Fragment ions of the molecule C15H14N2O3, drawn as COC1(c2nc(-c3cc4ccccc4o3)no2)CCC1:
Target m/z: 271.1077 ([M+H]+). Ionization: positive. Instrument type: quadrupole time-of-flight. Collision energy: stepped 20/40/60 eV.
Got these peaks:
mz,intensity,formula
85.064,100,C5H9O+
144.044,98,
186.092,43,
271.110,37,C15H15N2O3+
214.085,35,
211.087,26,C13H11N2O+
243.104,25,
168.054,19,
116.047,19,
156.051,16,
153.021,15,
115.054,14,
214.102,13,
89.038,13,C7H5+
128.062,13,
239.079,12,C14H11N2O2+
Ion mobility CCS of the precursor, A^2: 154.9
